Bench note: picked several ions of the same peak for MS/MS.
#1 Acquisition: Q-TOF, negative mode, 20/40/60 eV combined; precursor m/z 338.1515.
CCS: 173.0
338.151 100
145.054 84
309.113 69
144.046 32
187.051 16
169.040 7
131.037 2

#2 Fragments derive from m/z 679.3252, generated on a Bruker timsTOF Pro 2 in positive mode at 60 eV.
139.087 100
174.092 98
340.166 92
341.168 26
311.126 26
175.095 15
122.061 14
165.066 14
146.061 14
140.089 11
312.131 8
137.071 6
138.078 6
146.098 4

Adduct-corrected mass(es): 339.1588 from 338.1515 as [M-H]-, 339.1590 from 679.3252 as [2M+H]+.
Formula: C19H21N3O3
Fragments: from the [2M+H]+ precursor, 340.166 C19H22N3O3+, 174.092 C11H12NO+, 165.066 C8H9N2O2+, 139.087 C7H11N2O+, 122.061 C7H8NO+
Smiles: CCOc1cccc2[nH]cc(CC(=O)NCc3ccncc3OC)c12
Name: 2-(4-ethoxy-1H-indol-3-yl)-N-[(3-methoxypyridin-4-yl)methyl]acetamide
